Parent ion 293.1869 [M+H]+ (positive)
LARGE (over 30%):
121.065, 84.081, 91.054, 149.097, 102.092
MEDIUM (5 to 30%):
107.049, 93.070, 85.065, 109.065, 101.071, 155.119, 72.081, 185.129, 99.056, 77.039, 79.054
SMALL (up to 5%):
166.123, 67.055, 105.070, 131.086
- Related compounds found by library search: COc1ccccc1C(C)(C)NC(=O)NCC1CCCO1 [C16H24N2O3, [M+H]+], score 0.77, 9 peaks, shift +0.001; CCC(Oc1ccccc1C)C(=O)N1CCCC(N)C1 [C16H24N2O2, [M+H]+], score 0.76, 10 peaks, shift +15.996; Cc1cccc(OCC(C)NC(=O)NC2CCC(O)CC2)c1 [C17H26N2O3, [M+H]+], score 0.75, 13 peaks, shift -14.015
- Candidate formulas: C15H29ClO3 (-3.1 ppm), C16H24N2O3 (+3.2 ppm), C11H22F2N6O (-9.2 ppm); 14 CHNOPSFCl formulas within 10 ppm
- Which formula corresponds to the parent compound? C16H24N2O3
- Formula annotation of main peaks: 149.097 C10H13O+; 121.065 C8H9O+; 102.092 C5H12NO+; 91.054 C7H7+; 84.081 C5H10N+
- Best-matching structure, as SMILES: Cc1ccc(OCC(C)NC(=O)NC2CCOC2C)cc1
- Assigned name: 3-(2-methyloxolan-3-yl)-1-[1-(4-methylphenoxy)propan-2-yl]urea
- MS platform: Bruker timsTOF Pro 2
- Which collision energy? 40 eV
- CCS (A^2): 170.4
